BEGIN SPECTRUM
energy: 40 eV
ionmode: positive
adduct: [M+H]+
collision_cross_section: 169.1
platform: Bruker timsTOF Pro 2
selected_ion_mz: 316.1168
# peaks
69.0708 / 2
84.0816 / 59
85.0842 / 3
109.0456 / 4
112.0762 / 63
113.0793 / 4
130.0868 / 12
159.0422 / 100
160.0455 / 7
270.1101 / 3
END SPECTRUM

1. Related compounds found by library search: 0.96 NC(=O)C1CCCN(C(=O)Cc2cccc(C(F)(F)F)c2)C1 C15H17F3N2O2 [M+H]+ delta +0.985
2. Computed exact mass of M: 315.1082
3. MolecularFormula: C15H16F3NO3
4. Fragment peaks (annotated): 270.1101 C14H15F3NO+, 159.0422 C8H6F3+, 130.0868 C6H12NO2+, 112.0762 C6H10NO+, 84.0816 C5H10N+
5. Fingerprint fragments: 84.0816 = tetrahydropyridinium (piperidine type)
6. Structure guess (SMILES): O=C(O)C1CCCN(C(=O)Cc2ccc(C(F)(F)F)cc2)C1
